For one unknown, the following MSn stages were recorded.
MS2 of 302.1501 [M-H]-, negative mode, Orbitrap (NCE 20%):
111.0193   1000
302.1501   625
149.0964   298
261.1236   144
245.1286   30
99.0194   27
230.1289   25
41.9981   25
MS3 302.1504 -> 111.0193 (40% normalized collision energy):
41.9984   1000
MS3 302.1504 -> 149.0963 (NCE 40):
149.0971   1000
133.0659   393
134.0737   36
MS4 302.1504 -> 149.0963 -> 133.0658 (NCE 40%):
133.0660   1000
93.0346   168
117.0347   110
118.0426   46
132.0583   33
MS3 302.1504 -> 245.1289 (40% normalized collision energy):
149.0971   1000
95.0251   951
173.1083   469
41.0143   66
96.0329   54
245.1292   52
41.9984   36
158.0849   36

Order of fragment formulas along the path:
C16H20N3O3- -(C12H17NO)-> C4H3N2O2-
C16H20N3O3- -(C6H7N3O2)-> C10H13O- -(CH4)-> C9H9O-
C16H20N3O3- -(C2H3NO)-> C14H17N2O2-
Question: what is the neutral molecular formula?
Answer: C16H21N3O3
Question: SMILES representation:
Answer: Cc1nonc1NC(=O)C(C)Oc1ccc(C(C)(C)C)cc1
